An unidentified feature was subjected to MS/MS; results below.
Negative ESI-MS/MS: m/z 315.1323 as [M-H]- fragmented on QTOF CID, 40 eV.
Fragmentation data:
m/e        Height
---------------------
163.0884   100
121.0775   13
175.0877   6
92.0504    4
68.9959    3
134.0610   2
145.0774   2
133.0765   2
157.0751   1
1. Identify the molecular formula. C15H19F3N2O2
2. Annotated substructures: amide; alcohol; tertiary amine; benzene ring; piperidine; trifluoromethyl
3. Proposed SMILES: c1(NC(C)=O)ccccc1CN1CCC(O)(C(F)(F)F)CC1
